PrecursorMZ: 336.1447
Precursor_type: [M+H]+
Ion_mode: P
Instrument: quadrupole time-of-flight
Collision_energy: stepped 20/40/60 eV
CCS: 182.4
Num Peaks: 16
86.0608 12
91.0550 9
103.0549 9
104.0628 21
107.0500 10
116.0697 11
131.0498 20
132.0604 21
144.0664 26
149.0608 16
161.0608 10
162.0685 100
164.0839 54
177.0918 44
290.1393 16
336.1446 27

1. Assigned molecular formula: C17H21NO6
2. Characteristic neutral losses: CH2O2 (formic acid (or H2O + CO)) to 290.1393
3. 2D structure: c1(C=CC)ccc(OCC(=O)N2CCOCC2C(=O)O)c(OC)c1
